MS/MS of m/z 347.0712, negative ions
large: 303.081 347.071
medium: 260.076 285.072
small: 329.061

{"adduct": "[M-H]-", "candidate_formulas": "C16H16N2O5S (+1.4 ppm), C19H21ClS2 (+3.3 ppm), C10H17N6O4PS (+4.4 ppm), C10H21ClN2O7S (+7.7 ppm), C19H18F2S2 (-9.5 ppm); 114 CHNOPSFCl formulas within 10 ppm", "formula": "C16H16N2O5S", "fragments": "303.081 C15H15N2O3S-, 285.072 C15H13N2O2S-, 260.076 C14H14NO2S-", "neutral_losses": "CO2 (carbon dioxide) to 303.081", "smiles": "Cc1cc(S(=O)(=O)Nc2cccc(C)c2C(N)=O)ccc1C(=O)O", "instrument": "Bruker timsTOF Pro 2", "collision_energy": "20 eV", "ccs": "168.3"}
